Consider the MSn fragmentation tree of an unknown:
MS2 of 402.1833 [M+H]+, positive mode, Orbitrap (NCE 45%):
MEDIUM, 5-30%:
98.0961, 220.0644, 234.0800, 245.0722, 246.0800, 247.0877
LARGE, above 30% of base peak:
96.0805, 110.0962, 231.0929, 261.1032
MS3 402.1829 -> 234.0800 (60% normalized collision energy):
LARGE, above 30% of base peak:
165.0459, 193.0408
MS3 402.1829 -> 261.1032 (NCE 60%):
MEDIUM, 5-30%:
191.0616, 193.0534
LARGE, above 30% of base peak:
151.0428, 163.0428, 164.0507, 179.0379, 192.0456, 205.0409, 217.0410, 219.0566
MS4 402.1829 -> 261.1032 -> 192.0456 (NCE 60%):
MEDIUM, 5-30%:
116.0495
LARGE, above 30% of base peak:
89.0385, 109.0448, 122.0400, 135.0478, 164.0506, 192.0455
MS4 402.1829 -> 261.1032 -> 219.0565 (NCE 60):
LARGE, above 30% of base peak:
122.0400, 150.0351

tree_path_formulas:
C21H25FN3O4+ -(C9H14NO2)-> C12H11FN2O2+
C21H25FN3O4+ -(C7H11NO2)-> C14H14FN2O2+ -(C4H7N)-> C10H7FNO2+
C21H25FN3O4+ -(C7H11NO2)-> C14H14FN2O2+ -(C3H6)-> C11H8FN2O2+
Neutral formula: C21H24FN3O4
Ontology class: Organoheterocyclic compounds > Quinolines and derivatives > Quinoline carboxylic acids
Putative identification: Moxifloxacin
Translate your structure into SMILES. COc1c(N2CC3CCCNC3C2)c(F)cc2c(=O)c(C(=O)O)cn(C3CC3)c12
